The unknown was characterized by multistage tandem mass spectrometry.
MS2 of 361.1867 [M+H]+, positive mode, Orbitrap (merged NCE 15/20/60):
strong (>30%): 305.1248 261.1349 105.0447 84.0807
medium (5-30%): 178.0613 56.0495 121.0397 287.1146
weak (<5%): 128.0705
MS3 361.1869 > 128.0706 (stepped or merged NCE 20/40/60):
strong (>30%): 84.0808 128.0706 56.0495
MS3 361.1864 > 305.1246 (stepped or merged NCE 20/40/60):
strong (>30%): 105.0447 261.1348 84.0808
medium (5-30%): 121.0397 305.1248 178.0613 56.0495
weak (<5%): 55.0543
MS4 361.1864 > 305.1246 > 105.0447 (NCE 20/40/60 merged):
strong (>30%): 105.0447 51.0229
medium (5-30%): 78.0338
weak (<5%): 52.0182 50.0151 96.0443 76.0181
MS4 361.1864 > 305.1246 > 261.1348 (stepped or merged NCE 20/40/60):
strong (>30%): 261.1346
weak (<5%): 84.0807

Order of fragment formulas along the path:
C18H25N4O4+ -(C12H15N3O2)-> C6H10NO2+
C18H25N4O4+ -(C4H8)-> C14H17N4O4+ -(C8H12N2O4)-> C6H5N2+
C18H25N4O4+ -(C4H8)-> C14H17N4O4+ -(CO2)-> C13H17N4O2+
1. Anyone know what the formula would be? C18H24N4O4
2. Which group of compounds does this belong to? Piperidines / Piperidinecarboxylic acids and derivatives
3. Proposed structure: c1cc(-c2noc(COC3CCN(C(=O)OC(C)(C)C)CC3)n2)ccn1
